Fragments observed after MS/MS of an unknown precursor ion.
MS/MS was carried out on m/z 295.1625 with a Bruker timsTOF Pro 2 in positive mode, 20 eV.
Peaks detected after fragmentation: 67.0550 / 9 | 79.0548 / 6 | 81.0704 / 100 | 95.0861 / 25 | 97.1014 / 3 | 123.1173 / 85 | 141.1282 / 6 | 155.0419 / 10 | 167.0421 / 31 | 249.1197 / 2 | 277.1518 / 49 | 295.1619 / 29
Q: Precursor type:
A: [M+H]+
Q: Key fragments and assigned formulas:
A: 277.1518 C16H19F2N2+, 123.1173 C9H15+, 81.0704 C6H9+
Q: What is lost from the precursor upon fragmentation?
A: H2O (water) to 277.1518
Q: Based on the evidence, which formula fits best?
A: C16H20F2N2O
Q: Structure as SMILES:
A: C(CO)C1(CNc2c(F)cc(C#N)cc2F)CCCCC1
